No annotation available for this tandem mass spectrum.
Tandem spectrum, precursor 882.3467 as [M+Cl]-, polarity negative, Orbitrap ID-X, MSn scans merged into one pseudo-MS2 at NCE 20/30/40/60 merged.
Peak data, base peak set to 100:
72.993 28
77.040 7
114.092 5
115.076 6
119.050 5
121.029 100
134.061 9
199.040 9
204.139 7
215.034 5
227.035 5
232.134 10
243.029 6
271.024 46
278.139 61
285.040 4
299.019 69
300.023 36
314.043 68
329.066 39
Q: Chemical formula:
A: C46H57NO14
Q: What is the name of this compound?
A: Taxol C
Q: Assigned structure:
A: CCCCCC(=O)NC(c1ccccc1)C(O)C(=O)OC1CC2(O)C(OC(=O)c3ccccc3)C3C4(OC(C)=O)COC4CC(O)C3(C)C(=O)C(OC(C)=O)C(=C1C)C2(C)C
Q: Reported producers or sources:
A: Taxus cuspidata, Taxus baccata and 2 more
